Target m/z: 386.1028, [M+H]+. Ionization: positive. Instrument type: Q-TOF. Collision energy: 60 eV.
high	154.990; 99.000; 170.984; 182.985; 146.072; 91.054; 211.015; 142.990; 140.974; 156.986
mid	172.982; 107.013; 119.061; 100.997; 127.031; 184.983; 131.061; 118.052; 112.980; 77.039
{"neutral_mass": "385.0942", "precursor_ion": "C18H17ClN5O3+", "fragments": "170.984 C7H4ClO3+, 154.990 C7H4ClO2+, 99.000 C5H4Cl+", "diagnostic_ions": "77.039 = phenyl", "formula": "C18H16ClN5O3", "rdbe": "13", "groups": "amide; benzene ring; aryl chloride", "smiles": "n1cn(-c2cccc(NC(=O)c3cc(Cl)c4c(c3)OCCCO4)c2C)nn1"}
